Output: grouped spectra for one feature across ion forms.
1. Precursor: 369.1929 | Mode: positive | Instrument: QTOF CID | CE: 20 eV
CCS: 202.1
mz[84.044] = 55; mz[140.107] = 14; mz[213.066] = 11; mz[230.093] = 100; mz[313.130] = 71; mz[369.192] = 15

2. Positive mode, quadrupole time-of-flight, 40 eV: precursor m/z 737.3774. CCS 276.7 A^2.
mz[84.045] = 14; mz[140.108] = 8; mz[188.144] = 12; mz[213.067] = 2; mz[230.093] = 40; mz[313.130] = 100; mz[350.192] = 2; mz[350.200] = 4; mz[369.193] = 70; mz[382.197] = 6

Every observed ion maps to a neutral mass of 368.1856 from 369.1929 as [M+H]+, 368.1851 from 737.3774 as [2M+H]+.
Formula	C20H24N4O3
Fragments	from the [2M+H]+ precursor, 369.193 C20H25N4O3+; 313.130 C16H17N4O3+; 230.093 C12H12N3O2+; 140.108 C8H14NO+; 84.045 C4H6NO+
Smiles	c1cc(C(=O)NC2CC(=O)N(C(C)(C)C)C2)cc(-c2noc(C3CC3)n2)c1
